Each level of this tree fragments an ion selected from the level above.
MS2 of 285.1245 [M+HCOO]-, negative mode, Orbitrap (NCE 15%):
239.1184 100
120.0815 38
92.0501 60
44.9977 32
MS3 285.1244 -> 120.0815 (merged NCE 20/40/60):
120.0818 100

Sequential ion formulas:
C16H17N2O3- -(C8H7NO3)-> C8H10N-
Q: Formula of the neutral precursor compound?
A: C15H16N2O
Q: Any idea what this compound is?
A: INH14
Q: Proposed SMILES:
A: CCc1ccc(NC(=O)Nc2ccccc2)cc1
